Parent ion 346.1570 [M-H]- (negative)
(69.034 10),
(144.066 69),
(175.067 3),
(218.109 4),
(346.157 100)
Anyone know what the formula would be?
C18H22FN3O3
The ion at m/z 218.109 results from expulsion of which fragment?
C6H8O3
Give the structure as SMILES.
n1(-c2ccc(F)cc2)ncc(C(C)NC(=O)C2(O)CCOCC2)c1C
Instrument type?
Orbitrap ID-X
Which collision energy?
NCE 20%
